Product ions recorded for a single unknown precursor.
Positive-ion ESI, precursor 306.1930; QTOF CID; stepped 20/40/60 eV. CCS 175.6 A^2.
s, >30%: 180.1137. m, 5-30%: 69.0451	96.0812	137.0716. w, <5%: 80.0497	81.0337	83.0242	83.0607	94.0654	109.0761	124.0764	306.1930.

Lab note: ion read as [M+H]+, so M = 306.1930 - 1.0073 = 305.1857 Da.
10 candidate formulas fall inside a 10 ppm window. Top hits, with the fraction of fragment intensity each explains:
C15H23N5O2 +1.8 ppm, 100%
C12H24FN5O3 -1.9 ppm, 100%
C10H24ClN9 +4.6 ppm, 99%
Tied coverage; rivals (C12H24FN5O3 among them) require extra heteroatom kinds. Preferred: C15H23N5O2, +1.8 ppm, RDBE 7.
Top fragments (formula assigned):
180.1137 C9H14N3O+, loss of C6H10N2O
137.0716 C7H9N2O+, loss of C8H15N3O
96.0812 C6H10N+, loss of C9H14N4O2
83.0242 C3H3N2O+, loss of C12H21N3O
69.0451 C3H5N2+, loss of C12H19N3O2
The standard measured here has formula C15H23N5O2 and structure Cc1noc(C2CCN(Cc3nc(C(C)(C)C)no3)CC2)n1.
